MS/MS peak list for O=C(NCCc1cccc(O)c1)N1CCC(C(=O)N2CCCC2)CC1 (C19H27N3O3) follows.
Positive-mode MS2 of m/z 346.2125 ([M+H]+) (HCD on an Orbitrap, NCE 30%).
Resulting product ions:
dominant (above 30% of base peak): m/z 209.1286 [C11H17N2O2+]
intermediate (5-30%): m/z 166.1227 [C10H16NO+] / 98.0600 [C5H8NO+] / 72.0807 [C4H10N+] / 183.1493 [C10H19N2O+] / 181.1337 [C10H17N2O+] / 112.0756 [C6H10NO+]
